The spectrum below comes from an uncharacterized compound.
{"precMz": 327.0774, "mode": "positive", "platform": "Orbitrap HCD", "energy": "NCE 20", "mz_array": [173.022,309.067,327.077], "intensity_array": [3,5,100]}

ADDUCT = [M+H]+
NEUTRAL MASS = 326.0710
PRECURSOR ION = C19H16ClO3+
FRAGMENTS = 309.067 C19H14ClO2+
NEUTRAL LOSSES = H2O (water) to 309.067
FORMULA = C19H15ClO3
RDBE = 12
GROUPS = ester, benzene ring, aryl chloride
SMILES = Clc1ccc(OCC(=O)Oc2cccc3ccccc23)c(C)c1
